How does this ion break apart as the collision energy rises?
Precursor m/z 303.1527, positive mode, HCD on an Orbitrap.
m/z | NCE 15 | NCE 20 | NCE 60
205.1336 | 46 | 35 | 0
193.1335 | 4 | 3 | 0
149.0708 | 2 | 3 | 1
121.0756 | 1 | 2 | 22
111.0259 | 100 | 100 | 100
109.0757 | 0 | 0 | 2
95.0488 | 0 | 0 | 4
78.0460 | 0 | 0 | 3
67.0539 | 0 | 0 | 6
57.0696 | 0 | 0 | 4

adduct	[M+H]+
fragments	205.1336 C12H17N2O+, 121.0756 C7H9N2+, 111.0259 C6H7S+
formula	C17H22N2OS
smiles	Cc1ccc(CNc2cccc(NC(=O)CC(C)C)c2)s1
